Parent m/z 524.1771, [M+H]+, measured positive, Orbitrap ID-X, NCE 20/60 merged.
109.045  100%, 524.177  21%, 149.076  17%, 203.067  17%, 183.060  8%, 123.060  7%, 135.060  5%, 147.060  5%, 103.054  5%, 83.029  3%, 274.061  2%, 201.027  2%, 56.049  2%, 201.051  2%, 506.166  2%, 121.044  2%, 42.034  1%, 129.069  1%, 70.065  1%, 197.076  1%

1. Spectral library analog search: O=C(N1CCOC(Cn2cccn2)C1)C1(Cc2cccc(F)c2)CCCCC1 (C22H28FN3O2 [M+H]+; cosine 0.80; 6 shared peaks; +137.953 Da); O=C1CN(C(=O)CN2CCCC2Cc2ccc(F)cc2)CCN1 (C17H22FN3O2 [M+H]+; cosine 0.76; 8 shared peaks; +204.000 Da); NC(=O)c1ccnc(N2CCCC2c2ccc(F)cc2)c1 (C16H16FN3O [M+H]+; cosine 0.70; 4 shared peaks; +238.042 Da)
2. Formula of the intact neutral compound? C28H27ClF5NO
3. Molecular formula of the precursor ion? C28H28ClF5NO+
4. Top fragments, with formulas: 203.067 C13H9F2+; 183.060 C13H8F+; 149.076 C10H10F+; 123.060 C8H8F+; 109.045 C7H6F+
5. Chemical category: Diphenylmethanes
6. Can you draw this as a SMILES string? OC1(c2ccc(Cl)c(C(F)(F)F)c2)CCN(CCCC(c2ccc(F)cc2)c2ccc(F)cc2)CC1
7. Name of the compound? Penfluridol
